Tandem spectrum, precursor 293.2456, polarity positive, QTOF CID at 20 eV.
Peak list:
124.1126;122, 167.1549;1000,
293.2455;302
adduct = [M+H]+
neutral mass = 292.2375
candidate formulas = C12H29FN6O (-1.2 ppm), C17H31F3 (+1.8 ppm), C15H28N6 (+2.7 ppm), C19H32O2 (-6.5 ppm), C12H32N6S (-8.9 ppm); 7 CHNOPSFCl formulas within 10 ppm
formula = C15H28N6
groups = tertiary amine; piperidine; pyrrolidine
smiles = CCCCn1nnnc1CN1CCC2(CCCN(C)C2)C1
name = 2-[(1-butyl-1H-1,2,3,4-tetrazol-5-yl)methyl]-7-methyl-2,7-diazaspiro[4.5]decane
